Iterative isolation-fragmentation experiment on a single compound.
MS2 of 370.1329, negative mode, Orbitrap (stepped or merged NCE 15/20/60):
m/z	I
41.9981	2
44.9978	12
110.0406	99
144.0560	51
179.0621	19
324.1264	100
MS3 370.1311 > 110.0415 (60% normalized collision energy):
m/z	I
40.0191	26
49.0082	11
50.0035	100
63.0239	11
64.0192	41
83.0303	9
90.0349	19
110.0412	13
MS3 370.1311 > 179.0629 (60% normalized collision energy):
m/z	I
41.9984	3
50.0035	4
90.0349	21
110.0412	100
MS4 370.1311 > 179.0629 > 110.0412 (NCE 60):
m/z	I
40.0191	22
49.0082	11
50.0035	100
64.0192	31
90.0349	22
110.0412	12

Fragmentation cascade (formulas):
C18H17FN5O3- -(C12H12N4O3)-> C6H5FN-
C18H17FN5O3- -(C9H9N3O2)-> C9H8FN2O- -(C3H3NO)-> C6H5FN-
Which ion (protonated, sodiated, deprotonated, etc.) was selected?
[M+HCOO]-
Which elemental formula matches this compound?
C17H16FN5O
2D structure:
O=C(NCCn1ccc(-c2ccccn2)n1)Nc1ccc(F)cc1
